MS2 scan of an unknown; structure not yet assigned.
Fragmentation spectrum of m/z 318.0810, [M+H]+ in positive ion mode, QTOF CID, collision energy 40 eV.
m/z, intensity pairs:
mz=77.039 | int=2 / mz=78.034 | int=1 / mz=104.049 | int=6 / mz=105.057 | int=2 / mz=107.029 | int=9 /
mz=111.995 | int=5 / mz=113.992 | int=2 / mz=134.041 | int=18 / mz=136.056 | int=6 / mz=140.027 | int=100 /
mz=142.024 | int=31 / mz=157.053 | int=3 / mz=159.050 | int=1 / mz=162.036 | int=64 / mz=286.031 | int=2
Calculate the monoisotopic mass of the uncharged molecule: 317.0731
Precursor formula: C16H14ClFN3O+
For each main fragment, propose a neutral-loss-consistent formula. 162.036 C9H5FNO+; 140.027 C7H7ClN+; 136.056 C8H7FN+; 134.041 C8H5FN+; 111.995 C5H3ClN+; 104.049 C7H6N+
Molecular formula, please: C16H13ClFN3O
Substructure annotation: amide; benzene ring; pyridine; indole; aryl fluoride; aryl chloride
SMILES: c1cc(F)c2cc(C(=O)NC(C)c3ccc(Cl)cn3)[nH]c2c1
What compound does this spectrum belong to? N-[(1R)-1-(5-chloropyridin-2-yl)ethyl]-4-fluoro-1H-indole-2-carboxamide
